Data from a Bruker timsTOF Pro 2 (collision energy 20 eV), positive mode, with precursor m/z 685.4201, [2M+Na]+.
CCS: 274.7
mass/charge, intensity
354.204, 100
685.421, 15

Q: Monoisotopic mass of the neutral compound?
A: 331.2147
Q: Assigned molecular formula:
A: C20H29NO3
Q: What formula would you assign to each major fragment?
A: 354.204 C20H29NNaO3+
